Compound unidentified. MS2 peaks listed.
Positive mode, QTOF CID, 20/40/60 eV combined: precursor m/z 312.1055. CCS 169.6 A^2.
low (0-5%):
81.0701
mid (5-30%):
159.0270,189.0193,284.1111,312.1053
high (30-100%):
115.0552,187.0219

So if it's [M+H-NH3]+, the molecule itself is 312.1055 + 16.0193 = 328.1248 Da.
Formula: C18H20N2O2S, +0.7 ppm, RDBE 10 (one of 59 candidates at 10 ppm).
Fragment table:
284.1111 C17H18NOS+, loss of carbon monoxide (CO)
187.0219 C11H7OS+, loss of C7H11NO
159.0270 C10H7S+, loss of C8H11NO2
For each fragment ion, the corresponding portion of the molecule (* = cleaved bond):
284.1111 *C1(CNC(=O)c2sccc2-c2ccccc2)CCCC1
187.0219 *C(=O)c1sccc1-c1ccccc1
159.0270 *c1sccc1-c1ccccc1
Matched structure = N-[(1-carbamoylcyclopentyl)methyl]-3-phenylthiophene-2-carboxamide, C18H20N2O2S, NC(=O)C1(CNC(=O)c2sccc2-c2ccccc2)CCCC1
